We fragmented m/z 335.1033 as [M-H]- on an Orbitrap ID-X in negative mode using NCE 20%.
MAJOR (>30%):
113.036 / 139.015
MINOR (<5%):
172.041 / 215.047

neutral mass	336.1110
formula	C19H16N2O4
precursor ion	C19H15N2O4-
smiles	N#CCC(NC(=O)OCC1c2ccccc2-c2ccccc21)C(=O)O
